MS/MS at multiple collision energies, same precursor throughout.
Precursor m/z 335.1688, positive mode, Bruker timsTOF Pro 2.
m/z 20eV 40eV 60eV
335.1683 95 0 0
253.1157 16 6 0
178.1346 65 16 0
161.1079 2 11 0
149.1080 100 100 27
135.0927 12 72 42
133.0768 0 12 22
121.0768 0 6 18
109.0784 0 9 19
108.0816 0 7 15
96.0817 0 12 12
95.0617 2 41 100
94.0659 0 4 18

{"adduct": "[M+H]+", "fragments": "253.1157 C13H15F2N2O+, 96.0817 C6H10N+", "formula": "C17H20F2N4O", "smiles": "Cn1nccc1C1CCCCN1CC(=O)Nc1c(F)cccc1F"}
